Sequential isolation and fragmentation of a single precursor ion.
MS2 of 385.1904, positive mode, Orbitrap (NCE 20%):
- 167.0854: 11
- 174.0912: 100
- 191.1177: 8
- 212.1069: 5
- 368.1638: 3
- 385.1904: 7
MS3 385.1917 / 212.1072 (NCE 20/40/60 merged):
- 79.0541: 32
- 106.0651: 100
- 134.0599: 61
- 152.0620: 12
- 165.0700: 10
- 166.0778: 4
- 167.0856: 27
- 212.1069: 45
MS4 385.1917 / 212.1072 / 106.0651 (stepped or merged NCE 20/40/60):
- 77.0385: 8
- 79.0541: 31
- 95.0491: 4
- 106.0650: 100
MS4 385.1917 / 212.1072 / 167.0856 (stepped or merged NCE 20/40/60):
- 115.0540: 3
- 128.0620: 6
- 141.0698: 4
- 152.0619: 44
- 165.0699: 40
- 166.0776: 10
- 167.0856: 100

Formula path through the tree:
C25H25N2O2+, minus C11H11NO gives C14H14NO+, minus C7H6O gives C7H8N+
C25H25N2O2+, minus C11H11NO gives C14H14NO+, minus CH3NO gives C13H11+
{"adduct": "[M+H]+", "formula": "C25H24N2O2", "class": "Diphenylmethanes", "smiles": "C(Cc1c[nH]c2ccc(OC)cc12)NC(=O)C(c1ccccc1)c1ccccc1", "name": "N-[2-(5-methoxy-1H-indol-3-yl)ethyl]-2,2-diphenylacetamide"}
